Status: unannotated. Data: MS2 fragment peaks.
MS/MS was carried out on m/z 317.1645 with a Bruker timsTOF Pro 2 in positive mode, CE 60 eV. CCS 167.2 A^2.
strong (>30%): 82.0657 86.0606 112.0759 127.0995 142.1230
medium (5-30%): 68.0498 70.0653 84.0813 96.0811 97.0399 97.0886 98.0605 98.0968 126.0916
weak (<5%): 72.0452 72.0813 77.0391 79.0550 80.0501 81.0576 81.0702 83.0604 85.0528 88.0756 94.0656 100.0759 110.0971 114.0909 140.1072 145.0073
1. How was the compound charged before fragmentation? [M+H]+
2. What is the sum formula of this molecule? C13H24N4O3S
3. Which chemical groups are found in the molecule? tertiary amine; sulfonamide; morpholine; pyrazole
4. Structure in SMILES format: CN(C(C)(C)CN1CCOCC1)S(=O)(=O)c1ccnn1C
